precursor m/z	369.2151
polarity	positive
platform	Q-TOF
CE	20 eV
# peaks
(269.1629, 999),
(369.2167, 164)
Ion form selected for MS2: [M+Na]+. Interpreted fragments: 269.1629 C15H22N2NaO+. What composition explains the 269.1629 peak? C15H22N2NaO+. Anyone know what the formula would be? C20H30N2O3. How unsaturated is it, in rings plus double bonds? 7. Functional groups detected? amide, carbamate, benzene ring, pyrrolidine. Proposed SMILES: Cc1ccc(C2CC(C)N(C(=O)CN(C)C(=O)OC(C)(C)C)C2)cc1.
